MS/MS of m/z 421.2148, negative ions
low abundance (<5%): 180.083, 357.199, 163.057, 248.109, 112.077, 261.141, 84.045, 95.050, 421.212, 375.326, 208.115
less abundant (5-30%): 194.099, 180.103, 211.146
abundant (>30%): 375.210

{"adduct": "[M+HCOO]-", "neutral_mass": "376.2162", "formula": "C21H29FN2O3", "smiles": "CC(CC(=O)N1CCC(O)(CNC(=O)CC2(C)CC2)C1)c1cccc(F)c1", "name": "N-({1-[3-(3-fluorophenyl)butanoyl]-3-hydroxypyrrolidin-3-yl}methyl)-2-(1-methylcyclopropyl)acetamide", "instrument": "Bruker timsTOF Pro 2", "collision_energy": "stepped 20/40/60 eV", "ccs": "200.8"}
